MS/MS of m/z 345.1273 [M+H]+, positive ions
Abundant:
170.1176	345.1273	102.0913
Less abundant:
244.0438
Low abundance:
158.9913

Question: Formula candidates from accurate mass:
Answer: C13H23F2O6P (0.0 ppm), C8H16ClF3N10 (+0.1 ppm), C15H21FN2O4S (-1.7 ppm); 40 CHNOPSFCl formulas within 5 ppm
Question: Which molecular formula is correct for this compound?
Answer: C15H21FN2O4S
Question: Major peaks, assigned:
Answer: 244.0438 C10H11FNO3S+; 170.1176 C9H16NO2+; 102.0913 C5H12NO+
Question: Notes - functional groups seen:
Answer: amide; sulfonamide; benzene ring; morpholine; aryl fluoride
Question: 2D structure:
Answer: CC1CN(C(=O)CCCNS(=O)(=O)c2ccc(F)cc2)CCO1
Question: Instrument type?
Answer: Orbitrap ID-X
Question: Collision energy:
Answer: NCE 15
